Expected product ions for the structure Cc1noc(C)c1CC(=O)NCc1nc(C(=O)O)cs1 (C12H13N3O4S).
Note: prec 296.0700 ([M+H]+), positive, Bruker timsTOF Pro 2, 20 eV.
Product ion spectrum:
110.0603,41
136.0408,2
138.0551,5
141.0123,34
141.9961,16
159.0229,100
161.0187,6
166.9914,4
236.0501,7
278.0597,91
280.0554,7
296.0702,46
